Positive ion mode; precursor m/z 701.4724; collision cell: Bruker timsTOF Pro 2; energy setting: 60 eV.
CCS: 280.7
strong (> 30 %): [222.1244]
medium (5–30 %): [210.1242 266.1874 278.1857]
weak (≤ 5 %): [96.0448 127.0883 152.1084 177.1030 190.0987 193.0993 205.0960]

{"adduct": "[2M+H]+", "formula": "C18H30N4O3", "fragments": "278.1857 C15H24N3O2+, 266.1874 C14H24N3O2+, 222.1244 C11H16N3O2+, 210.1242 C10H16N3O2+, 96.0448 C5H6NO+", "smiles": "CCC(=O)NCC1CC(=O)N(C(C)(C)C)C1c1cnn(CCOC)c1"}
